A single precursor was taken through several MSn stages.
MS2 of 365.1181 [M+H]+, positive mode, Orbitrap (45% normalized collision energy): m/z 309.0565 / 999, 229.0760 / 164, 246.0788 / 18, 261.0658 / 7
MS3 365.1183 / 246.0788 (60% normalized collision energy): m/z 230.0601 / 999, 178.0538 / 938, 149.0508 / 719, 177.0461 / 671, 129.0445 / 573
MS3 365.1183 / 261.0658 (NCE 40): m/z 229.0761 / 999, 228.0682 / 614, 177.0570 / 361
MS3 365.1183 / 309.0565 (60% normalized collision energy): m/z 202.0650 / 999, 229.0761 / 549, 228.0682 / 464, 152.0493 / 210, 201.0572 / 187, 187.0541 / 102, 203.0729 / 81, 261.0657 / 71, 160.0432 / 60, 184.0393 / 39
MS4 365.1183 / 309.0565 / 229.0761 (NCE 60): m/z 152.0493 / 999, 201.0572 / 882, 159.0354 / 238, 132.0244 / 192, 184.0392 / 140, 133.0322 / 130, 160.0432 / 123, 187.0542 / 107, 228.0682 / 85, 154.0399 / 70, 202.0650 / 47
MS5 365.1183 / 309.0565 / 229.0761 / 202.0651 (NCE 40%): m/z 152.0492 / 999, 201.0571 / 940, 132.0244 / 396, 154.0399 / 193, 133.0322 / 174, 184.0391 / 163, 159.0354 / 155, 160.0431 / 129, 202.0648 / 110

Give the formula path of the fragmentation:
C15H18FN6O2S+, minus C4H8 gives C11H10FN6O2S+, minus H2NO2S gives C11H8FN5+, minus CHN gives C10H7FN4+
FORMULA: C15H17FN6O2S
CLASS: Organoheterocyclic compounds > Pyridines and derivatives > Bipyridines and oligopyridines
SMILES: CC(C)(C)NS(=O)(=O)c1cncc(-c2cc(F)c3nc(N)nn3c2)c1
